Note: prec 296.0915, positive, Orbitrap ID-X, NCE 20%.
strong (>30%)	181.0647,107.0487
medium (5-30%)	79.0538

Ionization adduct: [M+H-H2O]+. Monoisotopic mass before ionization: 313.0950. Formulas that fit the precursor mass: C17H15NO5 (-0.7 ppm), C13H11F4N5 (-0.9 ppm), C9H17ClFN5O4 (-1.7 ppm), C10H21ClN3O4P (-3.3 ppm), C12H15F4NO4 (+3.4 ppm); 26 CHNOPSFCl formulas within 5 ppm. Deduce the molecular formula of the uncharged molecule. C17H15NO5. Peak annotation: 107.0487 C7H7O+, 79.0538 C6H7+. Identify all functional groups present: amide, alcohol, benzene ring, furan. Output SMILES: c1c(C(=O)NCCC(O)c2ccco2)oc2ccccc2c1=O.
